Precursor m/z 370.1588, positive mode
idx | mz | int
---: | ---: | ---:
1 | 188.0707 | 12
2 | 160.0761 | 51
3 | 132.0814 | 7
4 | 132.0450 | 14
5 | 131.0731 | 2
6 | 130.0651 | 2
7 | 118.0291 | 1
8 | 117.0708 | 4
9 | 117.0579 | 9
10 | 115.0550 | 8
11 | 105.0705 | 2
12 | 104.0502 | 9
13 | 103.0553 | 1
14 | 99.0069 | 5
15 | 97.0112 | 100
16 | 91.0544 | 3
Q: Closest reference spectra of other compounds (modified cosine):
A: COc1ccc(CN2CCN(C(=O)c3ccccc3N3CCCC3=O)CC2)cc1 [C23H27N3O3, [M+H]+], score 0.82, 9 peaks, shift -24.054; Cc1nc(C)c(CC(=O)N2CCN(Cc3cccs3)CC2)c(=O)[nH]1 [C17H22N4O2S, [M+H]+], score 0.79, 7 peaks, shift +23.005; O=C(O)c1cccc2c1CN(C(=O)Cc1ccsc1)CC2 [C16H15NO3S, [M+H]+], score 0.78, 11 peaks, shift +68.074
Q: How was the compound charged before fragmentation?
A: [M+H]+
Q: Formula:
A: C20H23N3O2S
Q: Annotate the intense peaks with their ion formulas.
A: 160.0761 C10H10NO+, 132.0450 C8H6NO+, 97.0112 C5H5S+
Q: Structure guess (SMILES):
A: O=C(c1cccc(N2CCCC2=O)c1)N1CCN(Cc2ccsc2)CC1
Q: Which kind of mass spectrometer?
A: Bruker timsTOF Pro 2
Q: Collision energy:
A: 60 eV
Q: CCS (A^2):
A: 190.6
